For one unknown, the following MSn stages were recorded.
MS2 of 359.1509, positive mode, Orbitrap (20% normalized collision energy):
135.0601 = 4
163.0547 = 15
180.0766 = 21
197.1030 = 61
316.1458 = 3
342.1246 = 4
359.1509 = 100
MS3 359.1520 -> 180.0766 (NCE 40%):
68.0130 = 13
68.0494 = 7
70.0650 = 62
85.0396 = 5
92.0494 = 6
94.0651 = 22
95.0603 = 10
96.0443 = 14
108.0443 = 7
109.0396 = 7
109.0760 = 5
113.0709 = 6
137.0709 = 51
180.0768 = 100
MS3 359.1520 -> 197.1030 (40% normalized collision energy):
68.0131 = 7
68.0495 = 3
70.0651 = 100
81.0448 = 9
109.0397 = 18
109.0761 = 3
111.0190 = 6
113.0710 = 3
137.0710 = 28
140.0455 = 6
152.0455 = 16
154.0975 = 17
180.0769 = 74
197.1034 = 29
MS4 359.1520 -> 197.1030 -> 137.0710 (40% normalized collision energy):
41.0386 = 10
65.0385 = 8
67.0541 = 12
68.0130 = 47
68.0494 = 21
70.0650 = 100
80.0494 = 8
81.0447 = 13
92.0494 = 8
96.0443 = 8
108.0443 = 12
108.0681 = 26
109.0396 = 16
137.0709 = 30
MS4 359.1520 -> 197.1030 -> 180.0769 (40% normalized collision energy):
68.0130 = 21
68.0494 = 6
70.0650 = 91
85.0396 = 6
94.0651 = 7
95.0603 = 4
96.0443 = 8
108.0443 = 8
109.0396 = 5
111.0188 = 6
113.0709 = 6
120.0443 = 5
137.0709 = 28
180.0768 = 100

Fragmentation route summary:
C18H20FN4O3+ -(C10H10FNO)-> C8H10N3O2+
C18H20FN4O3+ -(C10H7FO)-> C8H13N4O2+ -(CH4N2O)-> C7H9N2O+
C18H20FN4O3+ -(C10H7FO)-> C8H13N4O2+ -(H3N)-> C8H10N3O2+
{"adduct": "[M+H]+", "formula": "C18H19FN4O3", "smiles": "c1(=O)[nH]c(N2CCC(NC(=O)CC=Cc3ccccc3F)C2)cc(=O)[nH]1"}
